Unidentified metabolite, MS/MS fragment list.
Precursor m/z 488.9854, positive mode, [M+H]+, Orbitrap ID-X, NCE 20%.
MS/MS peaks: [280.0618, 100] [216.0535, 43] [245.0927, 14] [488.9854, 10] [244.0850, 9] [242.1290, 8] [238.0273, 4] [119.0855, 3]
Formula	C19H15Cl3N2O5S
Smiles	O=C(O)c1cc2c(Cl)c(N3CCN(S(=O)(=O)c4c(Cl)cccc4Cl)CC3)ccc2o1
Name	Vonafexor
